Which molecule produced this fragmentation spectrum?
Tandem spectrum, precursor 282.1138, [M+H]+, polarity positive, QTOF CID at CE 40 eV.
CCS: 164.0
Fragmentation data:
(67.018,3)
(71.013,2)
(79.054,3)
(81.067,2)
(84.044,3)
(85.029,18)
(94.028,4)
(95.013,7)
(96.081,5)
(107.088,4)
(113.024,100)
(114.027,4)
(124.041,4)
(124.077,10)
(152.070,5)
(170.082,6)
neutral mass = 281.1063
precursor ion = C14H17FNO4+
formula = C14H16FNO4
rdbe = 7
groups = carboxylic acid, amide, benzene ring, aryl fluoride
smiles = CC(CNC(=O)C1CC1C(=O)O)Oc1ccccc1F
